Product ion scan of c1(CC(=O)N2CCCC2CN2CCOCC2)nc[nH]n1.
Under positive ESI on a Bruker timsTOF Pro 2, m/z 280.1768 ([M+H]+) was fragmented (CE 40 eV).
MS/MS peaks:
Peak m/z,Rel. Int.
193.1095,999
110.0356,132
84.0811,485
82.0405,85
Collision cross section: 161.4
